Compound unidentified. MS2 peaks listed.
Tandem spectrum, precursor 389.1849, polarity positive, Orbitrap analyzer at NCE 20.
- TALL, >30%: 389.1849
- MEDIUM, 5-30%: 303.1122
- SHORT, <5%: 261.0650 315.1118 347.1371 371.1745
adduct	[M+H]+
precursor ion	C19H26ClN6O+
fragments	303.1122 C14H16ClN6+
formula	C19H25ClN6O
class	Organoheterocyclic compounds > Imidazopyrimidines > Purines and purine derivatives
groups	alcohol, aniline nitrogen, benzene ring, imidazole, pyrimidine, aryl chloride
smiles	CC(C)C(CO)Nc1nc(Nc2cccc(Cl)c2)c2ncn(C(C)C)c2n1
name	purvalanol A
